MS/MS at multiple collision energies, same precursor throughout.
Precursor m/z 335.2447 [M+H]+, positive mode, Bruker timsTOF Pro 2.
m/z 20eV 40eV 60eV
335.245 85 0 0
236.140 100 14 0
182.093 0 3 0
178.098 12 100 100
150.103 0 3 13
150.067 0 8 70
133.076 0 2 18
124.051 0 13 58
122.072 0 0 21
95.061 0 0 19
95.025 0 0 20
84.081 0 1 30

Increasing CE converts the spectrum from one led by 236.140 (C12H18N3O2+) to one led by 178.098 (C9H12N3O+).
1. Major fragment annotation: 236.140 C12H18N3O2+, 178.098 C9H12N3O+, 150.103 C8H12N3+, 150.067 C7H8N3O+, 133.076 C8H9N2+, 124.051 C5H6N3O+, 122.072 C6H8N3+, 95.061 C5H7N2+
2. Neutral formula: C18H30N4O2
3. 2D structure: OCCCOc1cncc(N2CCCC(N3CCCCCC3)C2)n1
4. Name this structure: 3-({6-[3-(azepan-1-yl)piperidin-1-yl]pyrazin-2-yl}oxy)propan-1-ol
